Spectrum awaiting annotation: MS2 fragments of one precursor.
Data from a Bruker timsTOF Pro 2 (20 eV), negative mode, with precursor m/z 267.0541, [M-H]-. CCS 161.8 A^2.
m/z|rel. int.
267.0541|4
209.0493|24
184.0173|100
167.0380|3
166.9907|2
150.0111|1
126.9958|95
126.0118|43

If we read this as [M-H]-, the neutral should be 267.0541 + 1.0073 = 268.0614 Da.
Accurate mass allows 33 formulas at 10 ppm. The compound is C12H13ClN2O3 (-0.3 ppm, 7 rings plus double bonds).
Explaining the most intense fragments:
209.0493 C10H10ClN2O-, loss of C2H2O2
184.0173 C8H7ClNO2-, loss of C4H5NO
126.9958 C6H4ClO-, loss of C6H8N2O2
Which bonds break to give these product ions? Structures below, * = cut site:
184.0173 *NC(=O)COc1ccc(Cl)cc1
126.9958 *Oc1ccc(Cl)cc1
Pretty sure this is O=C1CC(NC(=O)COc2ccc(Cl)cc2)CN1 - formula checks out as C12H13ClN2O3.
